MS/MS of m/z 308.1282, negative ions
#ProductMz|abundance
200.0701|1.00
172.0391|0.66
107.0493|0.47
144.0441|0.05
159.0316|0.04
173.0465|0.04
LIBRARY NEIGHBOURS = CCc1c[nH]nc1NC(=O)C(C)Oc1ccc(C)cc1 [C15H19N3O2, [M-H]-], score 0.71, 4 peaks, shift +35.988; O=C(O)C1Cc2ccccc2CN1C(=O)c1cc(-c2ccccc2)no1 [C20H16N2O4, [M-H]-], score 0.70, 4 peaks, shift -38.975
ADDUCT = [M-H]-
NEUTRAL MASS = 309.1365
CANDIDATE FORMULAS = C11H20F5NO3 (-2.8 ppm), C19H19NO3 (-3.3 ppm), C13H24ClNO5 (+3.8 ppm), C12H24NO6P (+4.4 ppm); 18 CHNOPSFCl formulas within 5 ppm
FORMULA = C19H19NO3
PRECURSOR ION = C19H18NO3-
FRAGMENTS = 200.0701 C12H10NO2-, 173.0465 C10H7NO2-, 172.0391 C10H6NO2-, 159.0316 C9H5NO2-, 144.0441 C9H6NO-, 107.0493 C7H7O-
GROUPS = benzene ring; pyridine
SMILES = c1(COCCCc2c(O)[nH]c3ccccc3c2=O)ccccc1
INSTRUMENT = Orbitrap ID-X
COLLISION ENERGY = 45% (normalized)
